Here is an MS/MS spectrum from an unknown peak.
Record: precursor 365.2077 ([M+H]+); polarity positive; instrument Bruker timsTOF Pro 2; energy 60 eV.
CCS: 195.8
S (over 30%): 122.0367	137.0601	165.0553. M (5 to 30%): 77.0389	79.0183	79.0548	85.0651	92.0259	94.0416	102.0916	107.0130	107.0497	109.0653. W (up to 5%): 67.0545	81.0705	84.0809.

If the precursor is [M+H]+, then M = 365.2077 - 1.0073 = 364.2004 Da.
Only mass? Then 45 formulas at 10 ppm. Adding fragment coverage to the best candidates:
C19H28N2O5 +1.7 ppm, 100%
C17H30F2N2O2S +2.2 ppm, 96%
C17H25FN6O2 -5.2 ppm, 84%
C18H29N4O2P -6.6 ppm, 84%
C19H29ClN4O -7.0 ppm, 100%
Result: C19H28N2O5 (+1.7 ppm, RDBE 7). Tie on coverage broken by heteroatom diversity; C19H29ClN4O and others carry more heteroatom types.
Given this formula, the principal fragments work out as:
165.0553 C9H9O3+, loss of C10H20N2O2
137.0601 C8H9O2+, loss of C11H20N2O3
122.0367 C7H6O2+, loss of C12H23N2O3
109.0653 C7H9O+, loss of C12H20N2O4
107.0497 C7H7O+, loss of C12H22N2O4
107.0130 C6H3O2+, loss of C13H26N2O3
77.0389 C6H5+, loss of C13H24N2O5; phenyl
Suggested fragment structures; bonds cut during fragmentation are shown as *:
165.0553 *C(=O)c1cc(OC)cc(OC)c1
137.0601 *c1cc(OC)cc(OC)c1
It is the C19H28N2O5 compound drawn as C(NC(=O)C(NC(=O)c1cc(OC)cc(OC)c1)C(C)C)C1CCCO1.
